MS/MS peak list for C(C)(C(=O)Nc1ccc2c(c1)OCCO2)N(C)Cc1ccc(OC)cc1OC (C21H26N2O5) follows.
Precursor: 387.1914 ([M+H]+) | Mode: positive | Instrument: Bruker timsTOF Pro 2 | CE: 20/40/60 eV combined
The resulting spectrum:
77.039;4%
91.054;10%
121.065;36%
151.076;100%
Ion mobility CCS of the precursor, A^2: 197.1
